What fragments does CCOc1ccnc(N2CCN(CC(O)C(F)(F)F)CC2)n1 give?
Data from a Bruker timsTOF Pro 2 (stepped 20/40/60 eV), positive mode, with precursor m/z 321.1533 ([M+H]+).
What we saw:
321.155[100],
138.067[90],
166.098[38],
164.082[21],
156.064[10],
95.025[7],
96.045[6],
121.040[3],
182.079[3],
110.072[3],
70.030[2],
192.114[2],
136.052[2],
293.123[2]
CCS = 173.1
